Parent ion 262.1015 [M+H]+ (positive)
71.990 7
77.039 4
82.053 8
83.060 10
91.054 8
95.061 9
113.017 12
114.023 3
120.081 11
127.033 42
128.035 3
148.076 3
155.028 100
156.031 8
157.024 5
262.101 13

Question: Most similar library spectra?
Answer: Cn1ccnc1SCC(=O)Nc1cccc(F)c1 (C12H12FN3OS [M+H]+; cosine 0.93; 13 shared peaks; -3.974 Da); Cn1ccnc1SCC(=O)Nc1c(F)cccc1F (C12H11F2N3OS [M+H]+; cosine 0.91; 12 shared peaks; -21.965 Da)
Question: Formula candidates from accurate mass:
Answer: C9H18ClF2NO3 (-0.4 ppm), C13H15N3OS (+2.5 ppm), C9H15N3O6 (-7.1 ppm), C15H13F2NO (-8.8 ppm), C14H16NO2P (+9.0 ppm); 24 CHNOPSFCl formulas within 10 ppm
Question: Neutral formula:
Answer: C13H15N3OS
Question: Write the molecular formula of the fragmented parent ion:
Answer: C13H16N3OS+
Question: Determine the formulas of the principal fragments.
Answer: 155.028 C6H7N2OS+, 127.033 C5H7N2S+, 113.017 C4H5N2S+
Question: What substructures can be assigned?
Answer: amide; thioether; benzene ring; imidazole
Question: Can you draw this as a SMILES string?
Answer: CN(C(=O)CSc1nccn1C)c1ccccc1
Question: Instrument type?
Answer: Bruker timsTOF Pro 2
Question: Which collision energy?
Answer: 20/40/60 eV combined
Question: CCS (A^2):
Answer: 156.1
